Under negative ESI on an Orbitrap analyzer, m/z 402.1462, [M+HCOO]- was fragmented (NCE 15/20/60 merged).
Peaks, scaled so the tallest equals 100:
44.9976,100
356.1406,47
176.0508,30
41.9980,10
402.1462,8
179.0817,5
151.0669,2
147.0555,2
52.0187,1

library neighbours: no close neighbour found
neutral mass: 357.1489
formula: C19H20FN3O3
precursor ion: C20H21FN3O5-
fragments: 356.1406 C19H19FN3O3-; 179.0817 C9H11N2O2-; 41.9980 CNO-
rdbe: 11
smiles: COc1ccccc1CNC(=O)NC1CC(=O)N(c2cccc(F)c2)C1
